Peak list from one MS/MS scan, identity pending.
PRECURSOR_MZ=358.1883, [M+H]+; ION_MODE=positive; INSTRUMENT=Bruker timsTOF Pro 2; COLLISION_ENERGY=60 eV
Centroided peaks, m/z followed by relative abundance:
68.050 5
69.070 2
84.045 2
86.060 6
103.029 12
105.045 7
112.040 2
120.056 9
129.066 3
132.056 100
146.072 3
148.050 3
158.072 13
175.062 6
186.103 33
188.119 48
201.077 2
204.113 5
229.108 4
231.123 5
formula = C18H23N5O3
smiles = CC(=O)N1CC(O)CC1c1nc(-c2ccnc(N3CCCCC3)c2)no1
